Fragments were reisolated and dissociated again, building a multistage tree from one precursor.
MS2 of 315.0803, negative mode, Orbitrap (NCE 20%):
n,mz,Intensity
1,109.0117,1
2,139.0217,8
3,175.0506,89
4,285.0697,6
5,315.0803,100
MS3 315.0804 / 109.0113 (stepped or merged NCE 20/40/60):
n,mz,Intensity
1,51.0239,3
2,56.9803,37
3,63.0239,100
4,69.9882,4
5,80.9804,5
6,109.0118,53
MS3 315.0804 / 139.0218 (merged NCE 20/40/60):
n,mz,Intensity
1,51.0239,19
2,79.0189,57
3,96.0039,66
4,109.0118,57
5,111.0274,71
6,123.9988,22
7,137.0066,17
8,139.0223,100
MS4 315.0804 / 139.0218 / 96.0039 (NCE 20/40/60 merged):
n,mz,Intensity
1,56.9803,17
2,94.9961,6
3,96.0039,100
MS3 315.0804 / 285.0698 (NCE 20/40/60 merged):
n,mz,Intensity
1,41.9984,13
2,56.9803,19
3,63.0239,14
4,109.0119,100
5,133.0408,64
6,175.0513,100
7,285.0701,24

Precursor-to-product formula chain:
C16H15N2O3S-, minus C10H10N2O3 gives C6H5S-
C16H15N2O3S-, minus C9H8N2O2 gives C7H7OS-, minus C2H3O gives C5H4S-
C16H15N2O3S-, minus CH2O gives C15H13N2O2S-
Adduct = [M-H]-
Formula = C16H16N2O3S
Name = N-(3-acetamidophenyl)-4H,6H,7H-thieno[3,2-c]pyran-2-carboxamide
Smiles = CC(=O)Nc1cccc(NC(=O)c2cc3c(s2)CCOC3)c1
